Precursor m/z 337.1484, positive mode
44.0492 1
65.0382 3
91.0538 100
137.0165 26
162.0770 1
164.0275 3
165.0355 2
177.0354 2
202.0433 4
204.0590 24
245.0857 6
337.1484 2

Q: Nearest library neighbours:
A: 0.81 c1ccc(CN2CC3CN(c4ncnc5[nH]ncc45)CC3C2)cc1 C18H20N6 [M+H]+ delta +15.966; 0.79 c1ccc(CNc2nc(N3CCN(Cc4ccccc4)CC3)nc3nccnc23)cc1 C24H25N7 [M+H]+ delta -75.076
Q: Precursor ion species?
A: [M+H]+
Q: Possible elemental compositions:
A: C19H20N4S (+0.8 ppm), C18H22ClFN2O (+1.9 ppm), C9H18F2N10S (+2.0 ppm), C17H27Cl2FO (-3.5 ppm); 27 CHNOPSFCl formulas within 5 ppm
Q: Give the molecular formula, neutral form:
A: C19H20N4S
Q: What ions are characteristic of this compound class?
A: 91.0538 = benzyl/tropylium
Q: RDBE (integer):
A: 12
Q: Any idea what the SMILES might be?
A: c1cccc(CN2CC3CN(c4nc5cnccc5s4)CC3C2)c1
Q: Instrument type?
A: Orbitrap ID-X
Q: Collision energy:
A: 60% (normalized)
